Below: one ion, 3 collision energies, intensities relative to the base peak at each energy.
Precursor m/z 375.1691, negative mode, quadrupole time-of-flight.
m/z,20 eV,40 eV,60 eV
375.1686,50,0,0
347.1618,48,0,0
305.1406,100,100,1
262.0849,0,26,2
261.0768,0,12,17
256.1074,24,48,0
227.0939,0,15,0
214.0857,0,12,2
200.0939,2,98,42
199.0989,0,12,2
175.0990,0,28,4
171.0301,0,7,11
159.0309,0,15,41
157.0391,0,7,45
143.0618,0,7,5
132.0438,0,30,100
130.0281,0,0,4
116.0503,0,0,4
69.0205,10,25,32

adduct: [M-H]-
fragments: 305.1406 C18H17N4O-; 261.0768 C15H9N4O-; 227.0939 C12H11N4O-; 200.0939 C10H10N5-; 199.0989 C11H11N4-; 175.0990 C9H11N4-; 159.0309 C7H3N4O-; 69.0205 CHN4-
formula: C19H20N8O
smiles: CC(C)n1ncc2cc(NC(=O)C(Cc3ccccc3)n3cnnn3)cnc21
